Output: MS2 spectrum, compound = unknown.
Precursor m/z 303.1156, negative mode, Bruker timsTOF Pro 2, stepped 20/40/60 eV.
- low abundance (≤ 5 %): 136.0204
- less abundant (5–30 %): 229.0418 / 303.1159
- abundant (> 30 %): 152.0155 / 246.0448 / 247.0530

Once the [M-H]- adduct is accounted for, M = 303.1156 + 1.0073 = 304.1229 Da.
At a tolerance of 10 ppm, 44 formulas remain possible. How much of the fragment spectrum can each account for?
C16H17FN2O3 +1.8 ppm, 100%
C12H16N8S +3.3 ppm, 100%
C19H16N2O2 +5.6 ppm, 100%
C9H14F2N8O2 +6.9 ppm, 100%
C14H17ClN6 +8.4 ppm, 100%
Peak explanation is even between C16H17FN2O3 and C12H16N8S. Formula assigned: C16H17FN2O3 (+1.8 ppm, RDBE 9).
Consistent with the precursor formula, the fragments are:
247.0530 C12H8FN2O3-, loss of butene (C4H8)
246.0448 C12H7FN2O3-, loss of C4H9
229.0418 C12H6FN2O2-, loss of C4H10O
152.0155 C7H3FNO2-, loss of C9H13NO
For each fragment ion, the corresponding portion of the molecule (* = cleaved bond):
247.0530 *Oc1cc(F)ccc1NC(=O)c1cc[nH]c(=O)c1
246.0448 *Oc1cc(F)ccc1NC(=O)c1cc[nH]c(=O)c1
229.0418 *c1cc(F)ccc1NC(=O)c1cc[nH]c(=O)c1
152.0155 *Oc1cc(F)ccc1NC(*)=O
The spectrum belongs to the C16H17FN2O3 compound CC(C)(C)Oc1cc(F)ccc1NC(=O)c1cc[nH]c(=O)c1.
